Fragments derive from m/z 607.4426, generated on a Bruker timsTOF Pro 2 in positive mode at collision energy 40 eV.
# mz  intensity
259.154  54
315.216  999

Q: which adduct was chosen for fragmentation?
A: [2M+Na]+
Q: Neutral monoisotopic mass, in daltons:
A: 292.2263
Q: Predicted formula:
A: C16H28N4O
Q: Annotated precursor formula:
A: C32H56N8NaO2+
Q: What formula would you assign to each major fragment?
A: 315.216 C16H28N4NaO+, 259.154 C12H20N4NaO+
Q: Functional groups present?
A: amide
Q: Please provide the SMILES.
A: CC1(CNC(=O)c2cn(C(C)(C)C)nn2)CCCCCC1
